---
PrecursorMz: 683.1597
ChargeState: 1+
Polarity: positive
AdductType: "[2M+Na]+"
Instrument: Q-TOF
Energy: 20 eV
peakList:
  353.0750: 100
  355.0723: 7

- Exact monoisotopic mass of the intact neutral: 330.0850
- Which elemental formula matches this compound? C14H16F2N2O3S
- IHD? 7
